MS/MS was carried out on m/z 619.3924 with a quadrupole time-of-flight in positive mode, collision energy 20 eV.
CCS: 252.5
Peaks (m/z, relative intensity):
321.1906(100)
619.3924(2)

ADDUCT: [2M+Na]+
FORMULA: C14H26N4O3
FRAGMENTS: 321.1906 C14H26N4NaO3+
